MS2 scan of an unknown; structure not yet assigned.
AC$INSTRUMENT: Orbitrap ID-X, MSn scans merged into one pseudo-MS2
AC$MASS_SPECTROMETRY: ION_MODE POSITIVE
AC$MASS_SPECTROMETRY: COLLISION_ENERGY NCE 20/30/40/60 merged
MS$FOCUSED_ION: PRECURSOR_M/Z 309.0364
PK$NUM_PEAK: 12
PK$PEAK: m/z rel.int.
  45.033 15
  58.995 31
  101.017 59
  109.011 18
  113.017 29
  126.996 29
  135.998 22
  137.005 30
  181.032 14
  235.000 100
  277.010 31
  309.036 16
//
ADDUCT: [M+H]+
FORMULA: C13H12N2O3S2
SMILES: c1(NC(=O)CSc2ccccc2C(=O)OC)nccs1
